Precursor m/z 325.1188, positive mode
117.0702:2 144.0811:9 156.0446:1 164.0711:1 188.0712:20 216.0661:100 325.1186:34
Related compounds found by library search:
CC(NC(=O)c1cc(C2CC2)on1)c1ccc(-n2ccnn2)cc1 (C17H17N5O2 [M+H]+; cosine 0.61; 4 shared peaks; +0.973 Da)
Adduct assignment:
[M+H]+
Formula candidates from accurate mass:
C18H22ClFS (+0.1 ppm), C18H16N2O4 (+1.6 ppm), C16H18F2N2OS (+2.3 ppm), C15H20ClF3O2 (+3.5 ppm), C12H21ClN2O6 (+8.4 ppm); 61 CHNOPSFCl formulas within 10 ppm
Molecular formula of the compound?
C18H16N2O4
Equivalents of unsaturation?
12
Any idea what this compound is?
methyl 4-{4-[(3-methyl-2-oxo-1,2-dihydropyridin-1-yl)methyl]-1,3-oxazol-2-yl}benzoate
Structure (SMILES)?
COC(=O)c1ccc(-c2nc(Cn3cccc(C)c3=O)co2)cc1
Instrument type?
Bruker timsTOF Pro 2
Energy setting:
20 eV
CCS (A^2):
178.4
